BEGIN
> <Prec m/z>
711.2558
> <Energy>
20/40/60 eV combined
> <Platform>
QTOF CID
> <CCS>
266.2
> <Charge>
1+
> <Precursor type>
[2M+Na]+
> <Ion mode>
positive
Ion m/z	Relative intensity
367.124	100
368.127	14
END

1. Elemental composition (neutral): C19H18F2N2O2
